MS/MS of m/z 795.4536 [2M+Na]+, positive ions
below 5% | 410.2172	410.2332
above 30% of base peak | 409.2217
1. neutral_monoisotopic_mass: 386.2318
2. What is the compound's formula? C21H30N4O3
3. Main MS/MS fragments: 409.2217 C21H30N4NaO3+
4. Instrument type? Bruker timsTOF Pro 2
5. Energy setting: 20 eV
6. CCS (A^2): 285.0
